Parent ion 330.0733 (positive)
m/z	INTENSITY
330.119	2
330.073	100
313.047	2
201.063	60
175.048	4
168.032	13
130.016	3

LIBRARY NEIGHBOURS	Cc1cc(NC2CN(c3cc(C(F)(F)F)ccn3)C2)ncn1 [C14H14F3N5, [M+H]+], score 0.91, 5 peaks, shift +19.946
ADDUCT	[M+H]+
FORMULA	C13H11ClF3N5
RDBE	9
GROUPS	pyridine, pyrimidine, trifluoromethyl, aryl chloride
SMILES	FC(F)(F)c1ccnc(N2CC(Nc3ncc(Cl)cn3)C2)c1
INSTRUMENT	Orbitrap ID-X
COLLISION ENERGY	NCE 20
